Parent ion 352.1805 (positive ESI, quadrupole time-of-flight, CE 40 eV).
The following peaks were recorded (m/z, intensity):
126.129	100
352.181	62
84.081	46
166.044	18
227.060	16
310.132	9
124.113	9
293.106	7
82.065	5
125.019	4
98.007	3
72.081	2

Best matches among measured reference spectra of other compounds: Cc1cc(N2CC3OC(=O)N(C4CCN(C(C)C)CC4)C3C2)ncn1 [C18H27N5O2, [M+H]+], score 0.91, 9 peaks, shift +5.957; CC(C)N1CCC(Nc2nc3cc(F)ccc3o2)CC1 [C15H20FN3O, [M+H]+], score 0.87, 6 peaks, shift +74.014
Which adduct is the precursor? [M+H]+
Which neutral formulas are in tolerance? C16H25N5O2S (+0.9 ppm), C15H30ClN3O2S (-4.3 ppm), C20H27ClFNO (-9.4 ppm), C12H26F4N3O2P (+9.5 ppm); 41 CHNOPSFCl formulas within 10 ppm
State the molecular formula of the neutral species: C16H25N5O2S
Proposed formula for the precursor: C16H26N5O2S+
What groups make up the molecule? tertiary amine; carbamate; piperidine; pyrrolidine
Enter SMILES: Cc1nsc(N2CC3OC(=O)N(C4CCN(C(C)C)CC4)C3C2)n1
